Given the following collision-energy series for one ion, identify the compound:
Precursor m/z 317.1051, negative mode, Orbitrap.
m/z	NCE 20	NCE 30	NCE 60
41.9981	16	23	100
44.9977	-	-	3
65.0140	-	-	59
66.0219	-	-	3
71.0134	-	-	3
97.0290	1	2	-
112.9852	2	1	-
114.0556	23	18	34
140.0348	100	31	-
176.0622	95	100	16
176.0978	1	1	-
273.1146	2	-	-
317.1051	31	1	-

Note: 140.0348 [C6H6NO3-] is the top peak at low CE, replaced by 41.9981 [CNO-] once the energy is high.
1. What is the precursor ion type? [M-H]-
2. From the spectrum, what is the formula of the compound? C15H15FN4O3
3. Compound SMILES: O=C(Nc1ccnn1-c1ccc(F)cc1)NC1CC(C(=O)O)C1
